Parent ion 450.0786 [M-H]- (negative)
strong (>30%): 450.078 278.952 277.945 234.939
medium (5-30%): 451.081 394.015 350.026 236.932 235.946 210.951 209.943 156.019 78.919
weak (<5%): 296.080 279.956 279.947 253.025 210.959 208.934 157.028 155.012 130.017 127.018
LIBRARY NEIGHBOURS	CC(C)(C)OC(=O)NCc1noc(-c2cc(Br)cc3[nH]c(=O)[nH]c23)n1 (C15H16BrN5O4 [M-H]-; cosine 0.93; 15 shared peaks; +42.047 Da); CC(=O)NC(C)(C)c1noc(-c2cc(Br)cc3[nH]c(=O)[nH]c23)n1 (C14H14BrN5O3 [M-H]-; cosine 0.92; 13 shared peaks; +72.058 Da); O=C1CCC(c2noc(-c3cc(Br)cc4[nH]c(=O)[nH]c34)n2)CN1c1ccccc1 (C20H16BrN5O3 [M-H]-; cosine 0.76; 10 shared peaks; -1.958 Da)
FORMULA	C18H22BrN5O4
PRECURSOR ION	C18H21BrN5O4-
SMILES	CC(C)C(NC(=O)OC(C)(C)C)c1noc(-c2cc(Br)cc3[nH]c(=O)[nH]c23)n1
INSTRUMENT	Bruker timsTOF Pro 2
COLLISION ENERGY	stepped 20/40/60 eV
CCS	208.2
